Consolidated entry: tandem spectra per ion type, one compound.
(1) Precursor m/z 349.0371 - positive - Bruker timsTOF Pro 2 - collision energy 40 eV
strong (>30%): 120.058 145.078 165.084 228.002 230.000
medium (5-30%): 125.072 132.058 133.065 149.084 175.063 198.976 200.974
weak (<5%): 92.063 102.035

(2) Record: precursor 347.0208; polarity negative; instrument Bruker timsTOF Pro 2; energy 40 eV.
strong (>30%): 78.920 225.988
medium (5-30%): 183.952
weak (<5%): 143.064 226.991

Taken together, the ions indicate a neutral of 348.0298 from 349.0371 as [M+H]+; 348.0281 from 347.0208 as [M-H]-.
Which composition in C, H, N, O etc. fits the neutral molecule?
C13H15BrF2N2O2
Main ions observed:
from the [M-H]- precursor, 225.988 C9H9BrNO-, 183.952 C7H5BrO-, 78.920 Br-
Tentative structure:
O=C(NCC(C)(F)F)N1CCOc2cc(Br)ccc2C1
